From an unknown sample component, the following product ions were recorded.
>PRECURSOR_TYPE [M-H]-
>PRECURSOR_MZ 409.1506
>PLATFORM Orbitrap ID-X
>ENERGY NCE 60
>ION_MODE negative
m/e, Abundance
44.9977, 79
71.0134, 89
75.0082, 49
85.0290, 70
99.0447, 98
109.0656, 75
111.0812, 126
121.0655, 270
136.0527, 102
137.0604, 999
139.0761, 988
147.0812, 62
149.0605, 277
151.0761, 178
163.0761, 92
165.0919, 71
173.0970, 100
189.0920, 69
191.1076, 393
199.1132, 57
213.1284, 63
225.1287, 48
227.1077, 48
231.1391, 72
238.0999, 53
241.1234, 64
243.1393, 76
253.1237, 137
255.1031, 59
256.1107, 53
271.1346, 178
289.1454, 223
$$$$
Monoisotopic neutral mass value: 410.1577. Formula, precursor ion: C20H25O9-. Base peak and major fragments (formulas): 289.1454 C17H21O4-; 271.1346 C17H19O3-; 191.1076 C12H15O2-; 151.0761 C9H11O2-; 149.0605 C9H9O2-; 139.0761 C8H11O2-; 137.0604 C8H9O2-; 121.0655 C8H9O-. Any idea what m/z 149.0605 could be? C9H9O2-. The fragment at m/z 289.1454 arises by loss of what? C3H4O5. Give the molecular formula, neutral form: C20H26O9. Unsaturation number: 8. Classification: Lipids and lipid-like molecules > Prenol lipids. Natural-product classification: Terpenoids > Triterpenoids > Quassinoids. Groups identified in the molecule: lactone, ketone, alcohol. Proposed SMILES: CC1=CC(=O)C(O)C2(C)C1CC1OC(=O)C(O)C3(O)C(C)C(O)C4(O)OCC13C42. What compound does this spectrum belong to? 13,21-dihydroeurycomanone.
